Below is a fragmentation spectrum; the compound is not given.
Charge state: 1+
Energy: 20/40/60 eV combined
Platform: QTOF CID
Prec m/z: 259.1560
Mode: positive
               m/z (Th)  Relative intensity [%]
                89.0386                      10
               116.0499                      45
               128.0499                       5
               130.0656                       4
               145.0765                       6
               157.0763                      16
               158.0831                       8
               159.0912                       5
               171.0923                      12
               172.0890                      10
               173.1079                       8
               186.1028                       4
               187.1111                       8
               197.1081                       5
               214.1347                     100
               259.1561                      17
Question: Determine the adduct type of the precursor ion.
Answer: [M+H]+
Question: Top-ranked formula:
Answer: C14H18N4O
Question: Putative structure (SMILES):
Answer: Cc1nc(CN(C)C(C)C(N)=O)nc2ccccc12
Question: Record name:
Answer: 2-{methyl[(4-methylquinazolin-2-yl)methyl]amino}propanamide
